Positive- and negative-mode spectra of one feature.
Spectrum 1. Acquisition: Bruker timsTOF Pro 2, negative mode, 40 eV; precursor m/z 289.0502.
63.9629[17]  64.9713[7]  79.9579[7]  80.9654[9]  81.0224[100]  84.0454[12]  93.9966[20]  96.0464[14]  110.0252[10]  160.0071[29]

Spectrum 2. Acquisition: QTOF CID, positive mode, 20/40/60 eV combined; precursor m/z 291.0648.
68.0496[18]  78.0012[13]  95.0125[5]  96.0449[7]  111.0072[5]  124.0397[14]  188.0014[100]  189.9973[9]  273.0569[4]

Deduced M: 290.0575 from 289.0502 as [M-H]-; 290.0575 from 291.0648 as [M+H]+.
Composition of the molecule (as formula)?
C10H14N2O6S
MS2 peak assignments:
from the [M-H]- precursor, 160.0071 C5H6NO3S-, 96.0464 C5H6NO-, 93.9966 CH4NO2S-, 81.0224 C4H3NO-, 63.9629 O2S-
Inferred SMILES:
CNS(=O)(=O)c1ccc(C(=O)NCCCC(=O)O)o1
